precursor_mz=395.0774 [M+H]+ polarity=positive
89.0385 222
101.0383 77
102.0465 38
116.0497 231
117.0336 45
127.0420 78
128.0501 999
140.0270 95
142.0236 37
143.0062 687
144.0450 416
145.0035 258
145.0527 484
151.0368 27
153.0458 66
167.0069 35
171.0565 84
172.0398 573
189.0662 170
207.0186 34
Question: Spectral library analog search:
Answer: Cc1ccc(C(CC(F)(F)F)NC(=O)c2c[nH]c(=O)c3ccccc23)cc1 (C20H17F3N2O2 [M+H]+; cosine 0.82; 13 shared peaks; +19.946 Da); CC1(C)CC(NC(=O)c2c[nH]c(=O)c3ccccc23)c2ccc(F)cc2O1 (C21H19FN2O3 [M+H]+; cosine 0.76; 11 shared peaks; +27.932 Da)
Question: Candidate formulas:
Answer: C13H12FN8O4P (-0.5 ppm), C19H14ClF3N2O2 (+1.4 ppm), C20H7FN8O (-6.5 ppm), C13H19Cl2F3N2O4 (+6.9 ppm), C15H10ClF3N8 (+8.2 ppm); 214 CHNOPSFCl formulas within 10 ppm
Question: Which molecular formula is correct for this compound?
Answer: C19H14ClF3N2O2
Question: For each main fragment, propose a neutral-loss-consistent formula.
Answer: 172.0398 C10H6NO2+, 116.0497 C8H6N+, 89.0385 C7H5+
Question: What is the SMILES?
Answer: O=C(NC(CC(F)(F)F)c1ccc(Cl)cc1)c1c[nH]c(=O)c2ccccc12
Question: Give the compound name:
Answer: N-[1-(4-chlorophenyl)-3,3,3-trifluoropropyl]-1-oxo-1,2-dihydroisoquinoline-4-carboxamide
Question: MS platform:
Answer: Bruker timsTOF Pro 2
Question: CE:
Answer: 60 eV
Question: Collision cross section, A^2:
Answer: 193.0
